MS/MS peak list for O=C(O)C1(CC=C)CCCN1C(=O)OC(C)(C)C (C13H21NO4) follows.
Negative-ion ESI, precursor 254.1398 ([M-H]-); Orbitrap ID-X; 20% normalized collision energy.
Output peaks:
strong (>30%): 136.076 [C8H10NO-] 254.140 [C13H20NO4-]
medium (5-30%): 41.998 [CNO-] 73.065 [C4H9O-] 108.081 [C7H10N-] 154.087 [C8H12NO2-] 180.066 [C9H10NO3-]
